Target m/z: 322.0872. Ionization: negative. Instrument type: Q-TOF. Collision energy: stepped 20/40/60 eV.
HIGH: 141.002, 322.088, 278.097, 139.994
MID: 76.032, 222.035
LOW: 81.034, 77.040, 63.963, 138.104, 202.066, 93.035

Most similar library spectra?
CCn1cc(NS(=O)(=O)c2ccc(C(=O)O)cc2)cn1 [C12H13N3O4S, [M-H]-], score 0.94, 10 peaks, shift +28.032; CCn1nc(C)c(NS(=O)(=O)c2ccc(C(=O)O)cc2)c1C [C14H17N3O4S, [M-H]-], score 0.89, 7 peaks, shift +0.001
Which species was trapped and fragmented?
[M-H]-
From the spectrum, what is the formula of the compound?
C14H17N3O4S
Assign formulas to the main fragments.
278.097 C13H16N3O2S-; 222.035 C9H8N3O2S-; 141.002 C6H5O2S-; 77.040 C6H5-; 76.032 C6H4-
Which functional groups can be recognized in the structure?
carboxylic acid; sulfonamide; benzene ring; pyrazole
Any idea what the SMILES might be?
CC(C)(C)n1cc(NS(=O)(=O)c2ccc(C(=O)O)cc2)cn1
Best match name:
4-[(1-tert-butyl-1H-pyrazol-4-yl)sulfamoyl]benzoic acid
